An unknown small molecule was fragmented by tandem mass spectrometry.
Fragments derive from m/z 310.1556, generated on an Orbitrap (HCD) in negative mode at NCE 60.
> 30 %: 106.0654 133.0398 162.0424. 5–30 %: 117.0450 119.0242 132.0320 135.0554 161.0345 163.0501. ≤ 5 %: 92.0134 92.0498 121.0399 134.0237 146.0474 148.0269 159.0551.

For [M-H]- the neutral molecule weighs 310.1556 + 1.0073 = 311.1629.
For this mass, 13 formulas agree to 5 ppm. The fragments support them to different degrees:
C8H19F2N9O2 -0.3 ppm, 58%
C18H21N3O2 -1.6 ppm, 100%
C11H18FN9O +3.3 ppm, 71%
Final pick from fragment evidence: C18H21N3O2, at -1.6 ppm, RDBE 10.
Top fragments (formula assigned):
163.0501 C8H7N2O2-, loss of C10H13N
162.0424 C8H6N2O2-, loss of C10H14N
161.0345 C8H5N2O2-, loss of C10H15N
135.0554 C7H7N2O-, loss of C11H13NO
133.0398 C7H5N2O-, loss of C11H15NO
132.0320 C7H4N2O-, loss of C11H16NO
119.0242 C6H3N2O-, loss of C12H17NO
117.0450 C7H5N2-, loss of C11H15NO2
106.0654 C7H8N-, loss of C11H12N2O2
Likely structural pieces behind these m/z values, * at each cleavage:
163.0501 *Nc1cccc2c1NC(=O)CO2
162.0424 *Nc1cccc2c1NC(=O)CO2
161.0345 *Nc1cccc2c1NC(=O)CO2
106.0654 *N(C)c1ccccc1
Correct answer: CN(CCCNc1cccc2c1NC(=O)CO2)c1ccccc1 with formula C18H21N3O2
